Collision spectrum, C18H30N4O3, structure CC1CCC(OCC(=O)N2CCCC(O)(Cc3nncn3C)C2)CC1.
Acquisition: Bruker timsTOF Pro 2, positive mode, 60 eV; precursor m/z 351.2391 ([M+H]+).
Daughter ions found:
| m/z | rel. int. | ion |
|---|---|---|
| 84.057 | 15 | C3H6N3+ |
| 96.081 | 100 | C6H10N+ |
| 98.072 | 18 | C4H8N3+ |
| 100.077 | 8 | C5H10NO+ |
| 148.088 | 5 | C8H10N3+ |
| 150.103 | 23 | C8H12N3+ |
| 162.104 | 11 | C9H12N3+ |
| 179.130 | 33 | C9H15N4+ |
